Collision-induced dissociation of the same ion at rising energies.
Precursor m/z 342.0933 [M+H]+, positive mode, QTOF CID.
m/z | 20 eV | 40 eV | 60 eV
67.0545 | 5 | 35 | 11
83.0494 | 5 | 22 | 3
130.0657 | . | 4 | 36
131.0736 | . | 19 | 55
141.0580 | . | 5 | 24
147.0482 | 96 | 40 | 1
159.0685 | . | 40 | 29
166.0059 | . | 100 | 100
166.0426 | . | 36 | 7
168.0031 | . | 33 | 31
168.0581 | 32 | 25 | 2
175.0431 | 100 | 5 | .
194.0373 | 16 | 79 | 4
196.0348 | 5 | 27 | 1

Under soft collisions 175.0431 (C7H11O3S+) leads; under hard collisions 166.0059 (C8H5ClNO+) leads.
Formula	C16H20ClNO3S
Smiles	C1Cc2cccc(Cl)c2N(C(=O)CC2(CS(C)(=O)=O)CC2)C1
